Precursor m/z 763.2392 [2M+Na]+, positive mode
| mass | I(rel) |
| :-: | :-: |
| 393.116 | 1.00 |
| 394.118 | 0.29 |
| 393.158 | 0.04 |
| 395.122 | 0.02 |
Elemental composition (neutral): C16H17F3N4O3. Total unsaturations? 9. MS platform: Bruker timsTOF Pro 2. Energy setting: 20 eV. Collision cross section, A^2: 246.9.
